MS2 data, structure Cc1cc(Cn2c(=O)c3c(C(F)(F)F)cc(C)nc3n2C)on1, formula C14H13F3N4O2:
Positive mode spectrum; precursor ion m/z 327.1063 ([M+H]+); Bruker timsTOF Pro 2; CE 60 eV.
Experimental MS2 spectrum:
high (>30%): m/z 160.037 / 189.063 / 96.045 [C5H6NO+]
mid (5-30%): m/z 140.031 / 133.026 / 210.048 [C9H6F2N3O+] / 169.043 / 162.052 / 217.046 / 68.050 [C4H6N+] / 113.020
CCS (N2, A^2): 170.3
